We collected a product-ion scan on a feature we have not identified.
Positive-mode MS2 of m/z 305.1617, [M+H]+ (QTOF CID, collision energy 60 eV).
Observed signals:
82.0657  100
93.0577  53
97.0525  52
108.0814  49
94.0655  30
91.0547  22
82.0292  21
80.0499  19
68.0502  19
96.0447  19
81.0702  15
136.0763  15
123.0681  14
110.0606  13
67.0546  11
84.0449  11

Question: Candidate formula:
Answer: C15H20N4O3
Question: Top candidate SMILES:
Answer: Cc1noc(C(C)(C)NC(=O)c2oc(CC3CC3)nc2C)n1
